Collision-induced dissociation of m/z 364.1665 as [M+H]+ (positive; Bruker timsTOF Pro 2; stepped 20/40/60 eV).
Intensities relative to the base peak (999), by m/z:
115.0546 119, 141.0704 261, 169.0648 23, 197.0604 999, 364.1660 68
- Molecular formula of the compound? C21H21N3O3
- What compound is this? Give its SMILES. Cc1noc(C2CCCN(C(=O)c3ccc(Oc4ccccc4)cc3)C2)n1
- Annotated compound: 3-(3-methyl-1,2,4-oxadiazol-5-yl)-1-(4-phenoxybenzoyl)piperidine
